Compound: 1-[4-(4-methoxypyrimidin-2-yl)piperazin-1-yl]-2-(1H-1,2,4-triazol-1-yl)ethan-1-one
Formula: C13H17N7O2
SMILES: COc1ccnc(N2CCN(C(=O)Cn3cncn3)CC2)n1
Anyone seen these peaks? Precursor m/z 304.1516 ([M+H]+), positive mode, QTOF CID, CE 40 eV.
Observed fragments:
109.0407   18;
110.0358   12;
126.0670   30;
138.0668   20;
150.0670   11;
152.0828   100;
153.0815   20;
164.0825   13;
166.0983   8;
176.0831   8;
178.0978   48;
179.0960   11;
192.1013   10;
193.1091   32;
195.1251   16;
207.1245   9
CCS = 162.3
